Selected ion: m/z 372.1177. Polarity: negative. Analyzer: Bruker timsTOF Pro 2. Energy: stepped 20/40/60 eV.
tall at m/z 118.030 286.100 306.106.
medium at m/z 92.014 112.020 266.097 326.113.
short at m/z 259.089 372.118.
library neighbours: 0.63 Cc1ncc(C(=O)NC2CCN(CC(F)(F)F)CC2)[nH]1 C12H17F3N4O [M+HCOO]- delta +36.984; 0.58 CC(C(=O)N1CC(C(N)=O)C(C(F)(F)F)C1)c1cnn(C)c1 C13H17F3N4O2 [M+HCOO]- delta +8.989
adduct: [M+HCOO]-
neutral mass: 327.1195
formula: C15H16F3N3O2
precursor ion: C16H17F3N3O4-
fragments: 306.106 C15H14F2N3O2-, 286.100 C15H13FN3O2-, 118.030 C7H4NO-
smiles: N#Cc1cccc(OCCN2CC(C(N)=O)C(C(F)(F)F)C2)c1
